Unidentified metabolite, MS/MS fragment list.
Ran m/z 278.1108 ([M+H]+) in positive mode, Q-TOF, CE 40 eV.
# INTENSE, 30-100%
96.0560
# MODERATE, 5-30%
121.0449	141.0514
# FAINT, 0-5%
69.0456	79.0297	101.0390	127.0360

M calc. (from [M+H]+): 278.1108 - 1.0073 = 277.1035 Da
Elemental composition C14H13F2N3O (+3.1 ppm, RDBE 9), picked from 23 formulas within 10 ppm.
Given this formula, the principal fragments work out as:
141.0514 C8H7F2+, loss of C6H7N3O
121.0449 C8H6F+, loss of C6H8FN3O
101.0390 C8H5+, loss of C6H9F2N3O
96.0560 C4H6N3+, loss of C10H8F2O
Pieces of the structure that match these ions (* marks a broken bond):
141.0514 *C(C)c1ccc(F)cc1F
96.0560 *Nc1cnccn1
These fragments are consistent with 3-(2,4-difluorophenyl)-N-(pyrazin-2-yl)butanamide, C14H13F2N3O (CC(CC(=O)Nc1cnccn1)c1ccc(F)cc1F).
